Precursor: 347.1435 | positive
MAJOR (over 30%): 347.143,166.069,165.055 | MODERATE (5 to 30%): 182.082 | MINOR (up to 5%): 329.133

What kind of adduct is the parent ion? [M+H]+. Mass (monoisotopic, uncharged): 346.1351. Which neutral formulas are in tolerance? C18H20ClFN4 (+0.5 ppm), C14H25ClF2O5 (+1.1 ppm), C18H22N2O3S (+3.2 ppm); 77 CHNOPSFCl formulas within 10 ppm. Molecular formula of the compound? C18H22N2O3S. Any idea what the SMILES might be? COc1ccc(C(=O)NCCc2nc3c(s2)CCCC3)cc1OC. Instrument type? Bruker timsTOF Pro 2. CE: 20 eV. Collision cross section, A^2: 188.7.
